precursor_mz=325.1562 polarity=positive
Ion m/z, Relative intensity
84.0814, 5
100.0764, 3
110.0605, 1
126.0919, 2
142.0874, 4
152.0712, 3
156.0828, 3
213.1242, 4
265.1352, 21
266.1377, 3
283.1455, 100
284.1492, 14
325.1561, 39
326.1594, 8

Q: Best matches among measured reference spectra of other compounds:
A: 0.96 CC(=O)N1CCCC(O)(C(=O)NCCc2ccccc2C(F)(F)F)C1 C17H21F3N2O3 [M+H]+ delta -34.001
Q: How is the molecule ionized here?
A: [M+H]+
Q: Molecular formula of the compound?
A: C16H21FN2O4
Q: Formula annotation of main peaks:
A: 283.1455 C14H20FN2O3+, 265.1352 C14H18FN2O2+, 142.0874 C7H12NO2+, 100.0764 C5H10NO+, 84.0814 C5H10N+
Q: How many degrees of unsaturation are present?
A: 7
Q: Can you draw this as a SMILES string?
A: CC(=O)N1CCCC(O)(C(=O)NCCOc2cccc(F)c2)C1
Q: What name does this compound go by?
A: 1-acetyl-N-[2-(3-fluorophenoxy)ethyl]-3-hydroxypiperidine-3-carboxamide
Q: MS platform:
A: Bruker timsTOF Pro 2
Q: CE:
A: 20 eV
Q: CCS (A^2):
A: 170.8
